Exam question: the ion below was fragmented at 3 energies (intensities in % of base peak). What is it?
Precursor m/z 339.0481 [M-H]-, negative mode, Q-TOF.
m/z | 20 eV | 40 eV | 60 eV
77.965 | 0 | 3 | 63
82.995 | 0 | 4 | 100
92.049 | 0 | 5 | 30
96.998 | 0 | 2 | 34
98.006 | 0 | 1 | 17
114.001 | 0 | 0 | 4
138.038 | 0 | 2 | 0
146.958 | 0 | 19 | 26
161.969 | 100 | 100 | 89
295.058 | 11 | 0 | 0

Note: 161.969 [C4H4NO2S2-] is the top peak at low CE, replaced by 82.995 [C4H3S-] once the energy is high.
Q: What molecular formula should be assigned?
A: C14H16N2O4S2
Q: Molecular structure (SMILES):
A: Cc1ccc(C(C)(C)NS(=O)(=O)c2csc(C(=O)O)c2)cn1
Q: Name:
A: 4-{[2-(6-methylpyridin-3-yl)propan-2-yl]sulfamoyl}thiophene-2-carboxylic acid
